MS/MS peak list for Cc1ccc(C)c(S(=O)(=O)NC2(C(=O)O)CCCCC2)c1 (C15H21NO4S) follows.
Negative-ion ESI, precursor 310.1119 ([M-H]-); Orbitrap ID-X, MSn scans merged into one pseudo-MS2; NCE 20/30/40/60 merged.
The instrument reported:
SMALL, below 5%: [77.9655 [NO2S-] / 121.0658]
MEDIUM, 5-30%: [61.9706 [NOS-] / 79.9811 [H2NO2S-] / 105.0709 [C8H9-] / 120.0816]
LARGE, above 30% of base peak: [63.9622 [O2S-] / 78.9733 [HNO2S-] / 169.0326 [C8H9O2S-] / 184.0435 [C8H10NO2S-] / 310.1114 [C15H20NO4S-]]
